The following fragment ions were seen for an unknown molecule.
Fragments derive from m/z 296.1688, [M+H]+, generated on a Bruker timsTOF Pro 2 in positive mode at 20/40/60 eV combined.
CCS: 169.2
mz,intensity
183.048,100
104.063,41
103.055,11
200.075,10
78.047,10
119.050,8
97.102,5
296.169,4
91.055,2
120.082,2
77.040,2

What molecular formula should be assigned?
C16H25NO2S
Putative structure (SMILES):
c1cc(CNC(CC)C2CCC2)cc(CS(C)(=O)=O)c1
